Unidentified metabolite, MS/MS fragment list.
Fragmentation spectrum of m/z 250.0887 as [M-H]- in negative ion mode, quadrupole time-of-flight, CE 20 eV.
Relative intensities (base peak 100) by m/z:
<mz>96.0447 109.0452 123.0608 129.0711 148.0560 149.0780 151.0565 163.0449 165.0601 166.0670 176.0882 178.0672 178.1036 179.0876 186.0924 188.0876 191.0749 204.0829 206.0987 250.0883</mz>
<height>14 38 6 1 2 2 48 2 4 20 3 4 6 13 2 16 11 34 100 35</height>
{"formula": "C13H14FNO3", "smiles": "Cc1ccc(C(=O)N(CC(=O)O)C2CC2)cc1F"}
